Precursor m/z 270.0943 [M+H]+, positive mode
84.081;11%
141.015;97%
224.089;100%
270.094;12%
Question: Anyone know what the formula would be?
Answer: C13H13F2NO3
Question: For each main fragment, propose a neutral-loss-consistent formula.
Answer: 224.089 C12H12F2NO+, 141.015 C7H3F2O+, 84.081 C5H10N+
Question: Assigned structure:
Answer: CC1(C(=O)O)CCCN1C(=O)c1ccc(F)cc1F
Question: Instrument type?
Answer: Bruker timsTOF Pro 2
Question: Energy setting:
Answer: 20 eV
Question: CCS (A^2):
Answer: 151.1
